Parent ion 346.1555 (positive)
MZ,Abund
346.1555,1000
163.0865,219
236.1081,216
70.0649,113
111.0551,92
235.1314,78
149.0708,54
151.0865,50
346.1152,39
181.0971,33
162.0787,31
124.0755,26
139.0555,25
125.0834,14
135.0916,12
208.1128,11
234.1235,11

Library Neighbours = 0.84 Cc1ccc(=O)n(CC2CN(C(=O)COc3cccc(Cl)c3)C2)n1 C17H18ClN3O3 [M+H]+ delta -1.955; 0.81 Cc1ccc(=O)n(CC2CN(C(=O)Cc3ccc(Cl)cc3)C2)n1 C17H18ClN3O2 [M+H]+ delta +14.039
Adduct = [M+H]+
Formula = C18H20FN3O3
Fragments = 236.1081 C13H15FNO2+; 163.0865 C9H11N2O+; 70.0649 C4H8N+
Smiles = N1(C(=O)C(C)Oc2ccccc2F)CC(Cn2nc(C)ccc2=O)C1
Instrument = Orbitrap ID-X
Collision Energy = NCE 20
